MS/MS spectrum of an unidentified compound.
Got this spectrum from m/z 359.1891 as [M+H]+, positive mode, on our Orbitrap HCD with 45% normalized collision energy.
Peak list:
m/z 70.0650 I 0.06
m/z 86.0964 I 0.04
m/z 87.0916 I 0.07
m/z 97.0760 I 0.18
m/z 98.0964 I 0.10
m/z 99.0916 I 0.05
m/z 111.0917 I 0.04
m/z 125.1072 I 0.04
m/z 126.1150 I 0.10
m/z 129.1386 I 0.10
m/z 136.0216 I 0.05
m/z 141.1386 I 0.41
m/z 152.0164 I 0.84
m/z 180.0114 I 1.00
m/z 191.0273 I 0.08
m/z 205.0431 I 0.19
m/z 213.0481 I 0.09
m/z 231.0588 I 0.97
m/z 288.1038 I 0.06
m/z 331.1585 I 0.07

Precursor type [M+H]+; M(neutral) = 359.1891 - 1.0073 = 358.1818 Da.
Exam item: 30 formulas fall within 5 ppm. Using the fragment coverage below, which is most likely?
C11H22N10O4 -2.0 ppm, 58%
C19H26N4OS -2.5 ppm, 78%
C13H25F3N4O4 -2.7 ppm, 57%
m/z 136.0216 fits C19H26N4OS (as C7H6NS+) and rules out C11H22N10O4.
Taking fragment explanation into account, C19H26N4OS ranks highest (-2.5 ppm; RDBE 9).
Main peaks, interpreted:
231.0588 C12H11N2OS+, loss of C7H16N2
213.0481 C12H9N2S+, loss of C7H18N2O
205.0431 C10H9N2OS+, loss of C9H18N2
191.0273 C9H7N2OS+, loss of C10H20N2
141.1386 C8H17N2+, loss of C11H10N2OS
129.1386 C7H17N2+, loss of C12H10N2OS
126.1150 C7H14N2+, loss of C12H13N2OS
98.0964 C6H12N+, loss of C13H15N3OS
97.0760 C5H9N2+, loss of C14H18N2OS
The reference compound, C1CN(C(C)C)CCN1C1CCN(C(=O)c2nccc3ccsc23)C1, has the formula C19H26N4OS.
FYI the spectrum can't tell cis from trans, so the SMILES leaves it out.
